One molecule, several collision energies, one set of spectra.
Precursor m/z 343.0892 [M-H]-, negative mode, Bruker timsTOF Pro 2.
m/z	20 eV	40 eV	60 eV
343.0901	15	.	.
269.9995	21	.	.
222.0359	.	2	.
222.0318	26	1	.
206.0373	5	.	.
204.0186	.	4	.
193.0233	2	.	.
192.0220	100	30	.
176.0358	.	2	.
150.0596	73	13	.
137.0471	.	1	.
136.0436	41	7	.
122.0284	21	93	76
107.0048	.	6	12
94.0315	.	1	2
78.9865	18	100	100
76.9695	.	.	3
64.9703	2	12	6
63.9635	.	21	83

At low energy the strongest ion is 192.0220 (C10H7ClNO-), but at high energy 78.9865 (CH3O2S-) outgrows it.
{"fragments": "269.9995 C11H9ClNO3S-; 192.0220 C10H7ClNO-; 150.0596 C5H12NO2S-; 136.0436 C4H10NO2S-; 122.0284 C3H8NO2S-; 107.0048 C2H5NO2S-; 78.9865 CH3O2S-; 64.9703 HO2S-", "formula": "C15H21ClN2O3S", "smiles": "C1(NC(=O)CS(=O)(=O)N(CC)CC)CC1c1cccc(Cl)c1"}
